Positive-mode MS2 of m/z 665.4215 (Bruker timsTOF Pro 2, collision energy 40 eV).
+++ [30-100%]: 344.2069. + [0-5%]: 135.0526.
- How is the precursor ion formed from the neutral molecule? [2M+Na]+
- Top-ranked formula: C16H27N5O2
- Predicted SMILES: C1CCC(COC2CCN(C(=O)c3cn(CCN)nn3)CC2)C1
- Identify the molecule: 2-{4-[4-(cyclopentylmethoxy)piperidine-1-carbonyl]-1H-1,2,3-triazol-1-yl}ethan-1-amine
